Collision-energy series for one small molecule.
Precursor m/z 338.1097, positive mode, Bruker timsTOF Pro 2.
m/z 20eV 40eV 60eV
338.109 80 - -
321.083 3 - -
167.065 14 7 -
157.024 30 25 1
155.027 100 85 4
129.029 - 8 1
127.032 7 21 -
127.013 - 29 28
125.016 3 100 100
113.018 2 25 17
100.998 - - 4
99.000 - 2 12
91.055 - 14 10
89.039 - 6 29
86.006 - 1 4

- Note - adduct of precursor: [M+H]+
- Which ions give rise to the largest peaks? 167.065 C8H11N2S+; 127.032 C5H7N2S+; 125.016 C5H5N2S+; 113.018 C4H5N2S+; 99.000 C5H4Cl+; 91.055 C7H7+; 89.039 C7H5+
- Which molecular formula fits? C16H20ClN3OS
- Putative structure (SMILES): COc1cccc(Cl)c1CNC1CCN(c2nccs2)CC1
